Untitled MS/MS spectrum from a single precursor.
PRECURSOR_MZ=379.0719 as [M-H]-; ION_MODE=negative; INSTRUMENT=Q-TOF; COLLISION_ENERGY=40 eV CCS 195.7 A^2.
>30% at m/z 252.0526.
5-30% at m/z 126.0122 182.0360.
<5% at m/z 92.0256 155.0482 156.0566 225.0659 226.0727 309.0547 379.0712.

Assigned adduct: [M-H]-. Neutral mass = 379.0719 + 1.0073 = 380.0792 Da.
Formula: C18H13ClN6O2, +0.9 ppm, RDBE 15 (one of 179 candidates at 10 ppm).
Fragment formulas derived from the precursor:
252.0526 C12H6N5O2-, loss of C6H6ClN
126.0122 C6H5ClN-, loss of C12H7N5O2
Suggested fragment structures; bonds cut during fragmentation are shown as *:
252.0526 *C(=O)Nc1ccc(-n2ncc3c(=O)[nH]cnc32)cc1
126.0122 *Cc1ccc(Cl)cn1
Best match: O=C(Cc1ccc(Cl)cn1)Nc1ccc(-n2ncc3c(=O)[nH]cnc32)cc1 [C18H13ClN6O2]
